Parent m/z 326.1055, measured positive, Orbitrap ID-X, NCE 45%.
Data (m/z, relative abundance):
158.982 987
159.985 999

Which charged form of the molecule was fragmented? [M+H-H2O]+. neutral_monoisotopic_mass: 343.1088. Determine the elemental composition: C18H18ClN3O2. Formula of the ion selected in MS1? C18H17ClN3O+.
